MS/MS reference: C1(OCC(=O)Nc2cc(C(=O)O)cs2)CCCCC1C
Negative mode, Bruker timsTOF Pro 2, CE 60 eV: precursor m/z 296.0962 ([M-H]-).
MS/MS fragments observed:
s [over 30%]: 80.981; 98.008; 111.082; 194.120; 218.119. m [5 to 30%]: 72.976; 81.976; 83.992; 94.031; 96.999; 109.066; 122.025; 126.002; 127.011; 211.082. w [up to 5%]: 63.012; 64.020; 74.026; 83.967; 153.999.
